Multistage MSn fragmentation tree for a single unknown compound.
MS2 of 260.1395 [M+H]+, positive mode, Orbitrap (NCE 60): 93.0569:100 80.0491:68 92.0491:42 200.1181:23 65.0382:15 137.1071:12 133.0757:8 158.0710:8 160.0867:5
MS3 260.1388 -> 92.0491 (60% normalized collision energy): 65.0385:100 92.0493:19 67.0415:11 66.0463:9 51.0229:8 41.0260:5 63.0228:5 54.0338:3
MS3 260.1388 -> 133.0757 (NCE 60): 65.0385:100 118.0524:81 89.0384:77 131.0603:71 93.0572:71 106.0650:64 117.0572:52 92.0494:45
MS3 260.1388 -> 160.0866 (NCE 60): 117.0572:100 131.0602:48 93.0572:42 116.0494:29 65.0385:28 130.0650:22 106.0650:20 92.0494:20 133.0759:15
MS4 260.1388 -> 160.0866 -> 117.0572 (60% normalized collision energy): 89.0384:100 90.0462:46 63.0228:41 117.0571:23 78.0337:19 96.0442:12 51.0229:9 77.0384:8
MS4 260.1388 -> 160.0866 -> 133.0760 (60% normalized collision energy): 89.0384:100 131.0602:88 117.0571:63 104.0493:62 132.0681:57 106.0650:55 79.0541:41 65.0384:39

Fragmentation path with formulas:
C14H18N3O2+ -(C8H12N2O2)-> C6H6N+
C14H18N3O2+ -(C6H9NO2)-> C8H9N2+
C14H18N3O2+ -(C5H8O2)-> C9H10N3+ -(CH3N2)-> C8H7N+
C14H18N3O2+ -(C5H8O2)-> C9H10N3+ -(CHN)-> C8H9N2+
formula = C14H17N3O2
smiles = CC(C)(C)c1cc(C(=O)O)nn1Cc1cccnc1
